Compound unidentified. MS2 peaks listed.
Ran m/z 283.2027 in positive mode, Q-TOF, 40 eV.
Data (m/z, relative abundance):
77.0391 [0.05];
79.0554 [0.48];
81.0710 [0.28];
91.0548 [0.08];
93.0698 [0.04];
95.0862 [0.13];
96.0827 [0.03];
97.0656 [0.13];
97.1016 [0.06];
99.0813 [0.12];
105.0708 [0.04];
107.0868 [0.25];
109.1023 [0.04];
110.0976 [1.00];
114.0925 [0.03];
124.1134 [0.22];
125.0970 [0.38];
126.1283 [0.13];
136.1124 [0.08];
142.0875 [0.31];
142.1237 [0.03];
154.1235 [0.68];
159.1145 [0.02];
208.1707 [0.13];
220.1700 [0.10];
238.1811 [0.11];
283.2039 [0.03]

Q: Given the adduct [M+H]+, what is the neutral mass? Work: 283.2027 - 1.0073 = 282.1954 Da.
10 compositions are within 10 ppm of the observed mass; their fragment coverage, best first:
C15H26N2O3 +3.8 ppm, 100%
C13H23FN6 -5.0 ppm, 86%
C8H23FN8O2 +9.3 ppm, 30%
C8H26N8OS +1.4 ppm, 16%
C9H27N6O2P +7.5 ppm, 15%
C15H26N2O3 accounts for m/z 142.0875 as C7H12NO2+, something the runner-up C13H23FN6 cannot do.
Best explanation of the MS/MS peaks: C15H26N2O3 (+3.8 ppm, RDBE 4).
Fragment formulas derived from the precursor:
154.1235 C9H16NO+, loss of C6H11NO2
142.0875 C7H12NO2+, loss of C8H15NO
125.0970 C8H13O+, loss of C7H14N2O2
110.0976 C7H12N+, loss of C8H15NO3
107.0868 C8H11+, loss of C7H16N2O3
81.0710 C6H9+, loss of C9H18N2O3
79.0554 C6H7+, loss of C9H20N2O3
Observed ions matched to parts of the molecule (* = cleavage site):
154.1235 *CNC1CCOC12CCCC2
142.0875 *CC1(C(N)=O)CCOCC1
125.0970 *C1CCOC12CCCC2
Our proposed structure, NC(=O)C1(CNC2CCOC23CCCC3)CCOCC1, matches the formula C15H26N2O3.
